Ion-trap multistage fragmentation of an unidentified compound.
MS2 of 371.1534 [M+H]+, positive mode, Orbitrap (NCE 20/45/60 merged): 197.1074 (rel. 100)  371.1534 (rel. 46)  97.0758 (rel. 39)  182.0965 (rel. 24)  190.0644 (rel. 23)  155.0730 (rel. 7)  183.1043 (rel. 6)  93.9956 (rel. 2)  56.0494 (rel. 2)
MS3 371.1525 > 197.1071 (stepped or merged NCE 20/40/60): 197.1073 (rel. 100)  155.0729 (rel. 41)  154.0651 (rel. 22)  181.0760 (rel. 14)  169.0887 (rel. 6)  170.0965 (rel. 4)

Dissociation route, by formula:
C19H23N4O2S+ -(C6H10N2O2S)-> C13H13N2+
Composition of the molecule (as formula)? C19H22N4O2S
Can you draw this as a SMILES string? Cc1cnn(C)c1S(=O)(=O)N(C)C(C)c1cccc(-c2ccncc2)c1
